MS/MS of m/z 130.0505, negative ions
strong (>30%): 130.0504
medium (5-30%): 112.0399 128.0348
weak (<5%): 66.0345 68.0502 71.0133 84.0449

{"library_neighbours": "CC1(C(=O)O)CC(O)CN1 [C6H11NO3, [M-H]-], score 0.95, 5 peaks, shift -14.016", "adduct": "[M-H]-", "candidate_formulas": "C5H9NO3 (-3.6 ppm)", "formula": "C5H9NO3", "fragments": "112.0399 C5H6NO2-, 84.0449 C4H6NO-, 71.0133 C3H3O2-", "np_class": "Amino acids and Peptides; Small peptides", "smiles": "O=C(O)C1CC(O)CN1", "name": "L-Hydroxyproline", "reported_from": "Vicia faba, Caenorhabditis elegans, among others", "instrument": "Orbitrap ID-X", "collision_energy": "stepped or merged NCE 20/45/60"}
